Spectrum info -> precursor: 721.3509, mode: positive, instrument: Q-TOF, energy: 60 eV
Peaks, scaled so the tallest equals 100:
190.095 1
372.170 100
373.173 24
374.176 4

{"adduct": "[2M+Na]+", "neutral_mass": "349.1802", "precursor_ion": "C36H48F2N6NaO6+", "formula": "C18H24FN3O3", "rdbe": "8", "smiles": "O=C(CCCOc1ccc(F)cc1)N1CCCC(N2CCNC2=O)C1", "name": "1-{1-[4-(4-fluorophenoxy)butanoyl]piperidin-3-yl}imidazolidin-2-one"}
